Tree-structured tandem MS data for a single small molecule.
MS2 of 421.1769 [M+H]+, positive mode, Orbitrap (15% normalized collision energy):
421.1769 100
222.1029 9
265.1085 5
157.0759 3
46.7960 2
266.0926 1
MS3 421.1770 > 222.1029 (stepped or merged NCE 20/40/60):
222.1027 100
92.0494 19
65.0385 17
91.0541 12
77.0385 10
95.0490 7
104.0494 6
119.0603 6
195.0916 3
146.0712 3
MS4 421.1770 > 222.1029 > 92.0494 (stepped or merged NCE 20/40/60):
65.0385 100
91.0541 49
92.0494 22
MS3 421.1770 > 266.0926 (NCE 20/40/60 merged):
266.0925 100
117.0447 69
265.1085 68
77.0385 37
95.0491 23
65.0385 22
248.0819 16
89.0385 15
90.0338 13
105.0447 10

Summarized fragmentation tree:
C25H21N6O+ -(C11H9N3O)-> C14H12N3+
C25H21N6O+ -(C12H11)-> C13H10N6O+
Determine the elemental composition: C25H20N6O. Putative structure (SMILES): Cn1cc(C=NNC(=O)c2nc(-c3ccccc3)n(-c3ccccc3)n2)c2ccccc21.
